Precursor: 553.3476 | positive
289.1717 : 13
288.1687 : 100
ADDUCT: [2M+Na]+
FORMULA: C14H23N3O2
FRAGMENTS: 288.1687 C14H23N3NaO2+
INSTRUMENT: Bruker timsTOF Pro 2
COLLISION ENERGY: 40 eV
CCS: 230.6
